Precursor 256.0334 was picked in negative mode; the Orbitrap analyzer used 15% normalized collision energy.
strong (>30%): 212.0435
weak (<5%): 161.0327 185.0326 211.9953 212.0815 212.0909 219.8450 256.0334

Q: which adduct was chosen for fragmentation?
[M-H]-
Proposed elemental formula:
C10H6F3N3O2
Note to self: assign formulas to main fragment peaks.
212.0435 C9H5F3N3-
Propose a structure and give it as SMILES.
O=C(O)c1ccn(-c2ccc(C(F)(F)F)cn2)n1
